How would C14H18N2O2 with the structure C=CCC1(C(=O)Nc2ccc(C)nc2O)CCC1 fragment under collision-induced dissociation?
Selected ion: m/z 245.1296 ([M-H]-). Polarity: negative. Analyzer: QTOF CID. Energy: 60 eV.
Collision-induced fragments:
intense [30-100%] at m/z 122.048; 123.055; 133.040; 149.036.
moderate [5-30%] at m/z 90.036; 104.050; 105.044; 108.033; 108.044; 116.035; 121.040.
faint [0-5%] at m/z 89.016; 92.015; 131.061; 135.055; 145.051; 171.067; 187.087; 197.072; 202.074.
Ion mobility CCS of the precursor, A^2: 161.6
